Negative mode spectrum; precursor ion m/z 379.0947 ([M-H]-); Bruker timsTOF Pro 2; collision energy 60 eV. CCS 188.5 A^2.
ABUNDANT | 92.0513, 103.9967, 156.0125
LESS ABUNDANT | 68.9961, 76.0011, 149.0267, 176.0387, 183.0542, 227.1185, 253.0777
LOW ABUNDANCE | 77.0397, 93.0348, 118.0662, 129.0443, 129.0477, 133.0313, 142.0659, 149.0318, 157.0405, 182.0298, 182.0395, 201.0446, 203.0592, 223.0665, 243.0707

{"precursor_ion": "C15H18F3N2O4S-", "fragments": "176.0387 C6H10NO3S-; 156.0125 C6H6NO2S-; 118.0662 C8H8N-; 77.0397 C6H5-; 76.0011 C2F2N-; 68.9961 CF3-", "formula": "C15H19F3N2O4S", "groups": "amide, alcohol, sulfonamide, benzene ring, trifluoromethyl", "smiles": "O=C(NCC(F)(F)F)c1ccc(S(=O)(=O)NC2CCC(O)CC2)cc1"}
